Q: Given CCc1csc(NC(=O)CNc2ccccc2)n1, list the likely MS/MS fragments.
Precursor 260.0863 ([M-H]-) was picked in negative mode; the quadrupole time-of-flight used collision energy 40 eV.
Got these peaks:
{92.051, 6} (C6H6N-) | {97.994, 43} (C3H2N2S-) | {99.002, 3} (C3H3N2S-) | {117.045, 20} | {126.025, 9} (C5H6N2S-) | {127.033, 39} (C5H7N2S-) | {174.068, 100} | {203.066, 2}
